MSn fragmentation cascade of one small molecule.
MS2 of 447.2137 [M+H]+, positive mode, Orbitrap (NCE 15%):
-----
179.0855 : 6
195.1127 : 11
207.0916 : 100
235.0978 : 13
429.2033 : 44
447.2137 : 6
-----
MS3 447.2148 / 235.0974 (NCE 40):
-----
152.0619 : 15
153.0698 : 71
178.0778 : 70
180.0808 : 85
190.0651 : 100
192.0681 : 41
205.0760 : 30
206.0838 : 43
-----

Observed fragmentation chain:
C24H27N6O3+, minus C10H16N2O3 gives C14H11N4+
Q: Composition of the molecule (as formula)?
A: C24H26N6O3
Q: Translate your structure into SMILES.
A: c1(C(C)(C)O)nc(CCC)n(Cc2ccc(-c3ccccc3-c3nn[nH]n3)cc2)c1C(=O)O
Q: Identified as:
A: Olmesartan
